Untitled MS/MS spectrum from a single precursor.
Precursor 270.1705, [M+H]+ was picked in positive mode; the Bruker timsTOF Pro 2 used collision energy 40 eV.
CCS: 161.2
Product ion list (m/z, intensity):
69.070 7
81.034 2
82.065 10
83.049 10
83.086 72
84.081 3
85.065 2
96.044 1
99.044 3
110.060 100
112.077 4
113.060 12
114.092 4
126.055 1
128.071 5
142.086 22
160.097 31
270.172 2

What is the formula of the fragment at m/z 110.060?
C6H8NO+
What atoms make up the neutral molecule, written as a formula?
C14H23NO4
Canonical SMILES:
CC(=C)CC(C)C(=O)N1CCC(COC)(C(=O)O)C1
